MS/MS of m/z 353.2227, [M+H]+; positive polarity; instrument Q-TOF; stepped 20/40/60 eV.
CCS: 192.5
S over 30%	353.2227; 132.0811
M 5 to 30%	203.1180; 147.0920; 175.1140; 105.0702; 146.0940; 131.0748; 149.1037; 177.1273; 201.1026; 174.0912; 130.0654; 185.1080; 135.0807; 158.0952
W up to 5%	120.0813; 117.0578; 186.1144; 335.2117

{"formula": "C22H28N2O2", "smiles": "Cc1ccc(C(C)C)c(OC(C)C(=O)Nc2cccc3c2CNCC3)c1", "name": "2-[5-methyl-2-(propan-2-yl)phenoxy]-N-(1,2,3,4-tetrahydroisoquinolin-8-yl)propanamide"}
